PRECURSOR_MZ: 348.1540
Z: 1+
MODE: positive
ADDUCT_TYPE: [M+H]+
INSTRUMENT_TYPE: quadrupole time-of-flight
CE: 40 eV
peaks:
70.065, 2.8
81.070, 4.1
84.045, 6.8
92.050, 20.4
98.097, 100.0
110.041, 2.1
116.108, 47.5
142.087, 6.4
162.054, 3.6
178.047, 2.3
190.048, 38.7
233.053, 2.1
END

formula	C15H20F3N3O3
smiles	FC(F)(F)COc1ncccc1CNC(=O)N1CC(C)OC(C)C1
